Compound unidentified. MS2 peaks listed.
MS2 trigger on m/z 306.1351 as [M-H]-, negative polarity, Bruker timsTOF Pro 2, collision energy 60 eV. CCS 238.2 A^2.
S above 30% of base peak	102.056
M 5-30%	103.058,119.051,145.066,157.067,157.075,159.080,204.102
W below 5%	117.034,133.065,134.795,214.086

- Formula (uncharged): C16H21NO5
- Please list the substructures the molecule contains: carboxylic acid, amide, benzene ring
- In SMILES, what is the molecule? C1CCOc2ccc(CCC(=O)N(CC)CC(=O)O)cc2O1
